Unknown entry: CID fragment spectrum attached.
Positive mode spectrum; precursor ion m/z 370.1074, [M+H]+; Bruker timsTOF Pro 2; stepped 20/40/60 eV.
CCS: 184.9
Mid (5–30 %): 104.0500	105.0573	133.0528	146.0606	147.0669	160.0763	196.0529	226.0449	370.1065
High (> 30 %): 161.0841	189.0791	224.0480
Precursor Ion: C18H17ClN5O2+
Formula: C18H16ClN5O2
Rdbe: 13
Groups: amide, benzene ring, aryl chloride
Smiles: c12cccc(Cl)c1OCCN2C(=O)C(C)n1nnc(-c2ccccc2)n1
Name: 1-(8-chloro-3,4-dihydro-2H-1,4-benzoxazin-4-yl)-2-(5-phenyl-2H-1,2,3,4-tetrazol-2-yl)propan-1-one
